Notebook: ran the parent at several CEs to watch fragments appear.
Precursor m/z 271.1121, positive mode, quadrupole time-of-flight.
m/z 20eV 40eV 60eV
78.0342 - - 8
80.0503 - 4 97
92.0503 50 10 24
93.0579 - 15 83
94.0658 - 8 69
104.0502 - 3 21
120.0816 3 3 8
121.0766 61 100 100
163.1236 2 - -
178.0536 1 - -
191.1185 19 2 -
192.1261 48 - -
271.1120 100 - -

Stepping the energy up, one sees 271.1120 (C12H19N2O3S+) lose its lead to 121.0766 (C7H9N2+).
Selected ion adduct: [M+H]+. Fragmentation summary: 192.1261 C11H16N2O+; 191.1185 C11H15N2O+; 121.0766 C7H9N2+; 104.0502 C7H6N+; 94.0658 C6H8N+; 93.0579 C6H7N+; 92.0503 C6H6N+; 80.0503 C5H6N+. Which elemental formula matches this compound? C12H18N2O3S. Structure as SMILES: CN(Cc1cccnc1)C(=O)C(C)(C)S(C)(=O)=O.
